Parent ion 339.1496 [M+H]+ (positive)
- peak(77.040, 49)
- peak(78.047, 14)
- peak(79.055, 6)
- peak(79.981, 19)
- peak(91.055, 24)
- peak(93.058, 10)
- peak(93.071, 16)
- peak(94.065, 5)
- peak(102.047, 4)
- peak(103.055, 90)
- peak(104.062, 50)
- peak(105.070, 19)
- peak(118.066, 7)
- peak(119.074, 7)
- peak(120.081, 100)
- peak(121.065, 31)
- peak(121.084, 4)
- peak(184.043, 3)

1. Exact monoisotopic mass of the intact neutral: 338.1413
2. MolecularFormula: C15H22N4O3S
3. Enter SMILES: CCCc1noc(CN(C)C(C)c2ccc(S(N)(=O)=O)cc2)n1
4. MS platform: Bruker timsTOF Pro 2
5. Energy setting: 60 eV
